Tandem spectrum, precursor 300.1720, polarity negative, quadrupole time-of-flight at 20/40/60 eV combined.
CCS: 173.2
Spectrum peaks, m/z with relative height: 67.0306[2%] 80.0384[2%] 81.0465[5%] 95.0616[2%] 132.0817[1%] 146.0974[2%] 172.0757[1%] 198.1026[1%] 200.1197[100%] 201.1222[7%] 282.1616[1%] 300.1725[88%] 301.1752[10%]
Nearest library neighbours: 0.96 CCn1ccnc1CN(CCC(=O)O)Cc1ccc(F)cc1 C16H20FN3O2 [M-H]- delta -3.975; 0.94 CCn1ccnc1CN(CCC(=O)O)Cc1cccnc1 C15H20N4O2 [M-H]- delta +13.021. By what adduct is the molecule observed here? [M-H]-. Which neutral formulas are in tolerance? C9H25ClFN7O (-0.1 ppm), C8H25FN7O2P (+0.5 ppm), C17H23N3O2 (+0.8 ppm), C15H22F3N3 (+8.9 ppm), C13H19N9 (+9.7 ppm); 15 CHNOPSFCl formulas within 10 ppm. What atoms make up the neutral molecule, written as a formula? C17H23N3O2. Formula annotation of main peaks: 200.1197 C12H14N3-; 81.0465 C4H5N2-. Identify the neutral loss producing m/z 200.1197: C5H8O2. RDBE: 8. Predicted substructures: carboxylic acid; tertiary amine; benzene ring; imidazole. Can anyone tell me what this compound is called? 3-{[(1-ethyl-1H-imidazol-2-yl)methyl][(3-methylphenyl)methyl]amino}propanoic acid. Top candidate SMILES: CCn1ccnc1CN(CCC(=O)O)Cc1cccc(C)c1.
